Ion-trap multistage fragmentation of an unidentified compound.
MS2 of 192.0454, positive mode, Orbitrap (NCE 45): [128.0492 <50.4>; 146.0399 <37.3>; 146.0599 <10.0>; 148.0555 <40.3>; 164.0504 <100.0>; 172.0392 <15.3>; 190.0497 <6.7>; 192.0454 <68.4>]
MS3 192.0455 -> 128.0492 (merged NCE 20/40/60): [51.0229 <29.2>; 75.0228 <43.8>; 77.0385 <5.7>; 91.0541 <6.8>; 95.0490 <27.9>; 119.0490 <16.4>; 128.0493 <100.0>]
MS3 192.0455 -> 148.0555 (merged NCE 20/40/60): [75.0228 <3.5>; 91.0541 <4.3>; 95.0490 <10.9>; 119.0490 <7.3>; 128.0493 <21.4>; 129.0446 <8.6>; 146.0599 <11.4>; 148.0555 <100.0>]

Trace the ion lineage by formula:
C10H7FNO2+ -(CHFO2)-> C9H6N+
C10H7FNO2+ -(CO2)-> C9H7FN+
adduct	[M+H]+
formula	C10H6FNO2
smiles	O=C(O)c1cnc2c(F)cccc2c1
